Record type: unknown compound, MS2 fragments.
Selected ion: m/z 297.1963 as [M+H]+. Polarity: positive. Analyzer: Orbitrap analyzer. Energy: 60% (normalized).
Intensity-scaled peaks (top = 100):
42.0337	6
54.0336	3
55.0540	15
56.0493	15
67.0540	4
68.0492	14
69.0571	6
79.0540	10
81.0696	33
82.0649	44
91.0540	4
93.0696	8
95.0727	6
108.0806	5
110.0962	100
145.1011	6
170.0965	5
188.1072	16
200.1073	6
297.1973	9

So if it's [M+H]+, the molecule itself is 297.1963 - 1.0073 = 296.1890 Da.
6 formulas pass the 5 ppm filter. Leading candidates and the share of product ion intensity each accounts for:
C19H24N2O +0.5 ppm, 100%
C9H22F2N8O +1.9 ppm, 91%
C16H25FN2O2 -3.3 ppm, 91%
C14H24F4N2 +4.9 ppm, 80%
Final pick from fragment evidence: C19H24N2O, at +0.5 ppm, RDBE 9.
What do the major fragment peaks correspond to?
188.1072 C12H14NO+, loss of C7H11N
110.0962 C7H12N+, loss of C12H13NO
82.0649 C5H8N+, loss of C14H17NO
81.0696 C6H9+, loss of C13H16N2O
55.0540 C4H7+, loss of C15H18N2O
Substructure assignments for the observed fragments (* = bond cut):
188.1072 *N1CC2CCCc3cccc(c32)C1=O
110.0962 *C1CN2CCC1CC2
82.0649 *C1CCN(*)CC1
Taken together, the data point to Palonosetron (C19H24N2O; O=C1c2cccc3c2C(CCC3)CN1C1CN2CCC1CC2).
Closely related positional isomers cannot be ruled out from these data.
